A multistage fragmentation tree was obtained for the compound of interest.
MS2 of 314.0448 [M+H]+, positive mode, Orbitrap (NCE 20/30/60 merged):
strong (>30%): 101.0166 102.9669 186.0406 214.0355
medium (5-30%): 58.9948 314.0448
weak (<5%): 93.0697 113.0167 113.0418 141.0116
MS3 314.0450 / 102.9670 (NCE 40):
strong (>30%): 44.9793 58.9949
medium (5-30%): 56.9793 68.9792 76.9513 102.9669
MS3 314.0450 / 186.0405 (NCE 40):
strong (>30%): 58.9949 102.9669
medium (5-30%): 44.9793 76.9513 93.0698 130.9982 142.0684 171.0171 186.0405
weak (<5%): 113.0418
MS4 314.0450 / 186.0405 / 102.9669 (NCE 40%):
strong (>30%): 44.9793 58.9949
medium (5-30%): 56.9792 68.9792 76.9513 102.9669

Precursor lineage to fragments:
C12H16N3OS3+, minus C4H4N2OS gives C8H12NS2+
Which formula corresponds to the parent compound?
C12H15N3OS3
Structural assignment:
CC(C)(C)c1csc(SCC(=O)Nc2nccs2)n1
